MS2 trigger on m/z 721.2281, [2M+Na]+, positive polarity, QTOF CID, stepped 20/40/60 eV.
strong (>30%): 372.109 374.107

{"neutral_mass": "349.1193", "formula": "C17H20ClN3O3"}
